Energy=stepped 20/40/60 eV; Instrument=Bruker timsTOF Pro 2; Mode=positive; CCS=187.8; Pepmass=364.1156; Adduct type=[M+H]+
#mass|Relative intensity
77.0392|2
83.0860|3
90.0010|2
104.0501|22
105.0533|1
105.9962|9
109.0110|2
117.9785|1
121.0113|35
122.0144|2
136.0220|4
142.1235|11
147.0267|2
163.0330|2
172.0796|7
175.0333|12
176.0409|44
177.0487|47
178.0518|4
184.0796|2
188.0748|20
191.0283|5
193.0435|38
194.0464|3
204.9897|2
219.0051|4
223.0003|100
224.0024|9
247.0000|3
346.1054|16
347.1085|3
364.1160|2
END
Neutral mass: 363.1075. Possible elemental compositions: C17H21N3O2S2 (+2.2 ppm), C17H16ClF2N5 (+5.8 ppm), C15H20F3N3S2 (+8.9 ppm), C13H17N9S2 (+9.6 ppm); 103 CHNOPSFCl formulas within 10 ppm. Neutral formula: C17H21N3O2S2. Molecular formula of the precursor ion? C17H22N3O2S2+. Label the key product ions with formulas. 223.0003 C9H7N2OS2+; 177.0487 C9H9N2S+; 176.0409 C9H8N2S+. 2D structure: O=C(CS(=O)Cc1nnc(-c2ccccc2)s1)NC1CCCCC1. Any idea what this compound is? N-cyclohexyl-2-[(5-phenyl-1,3,4-thiadiazol-2-yl)methanesulfinyl]acetamide.
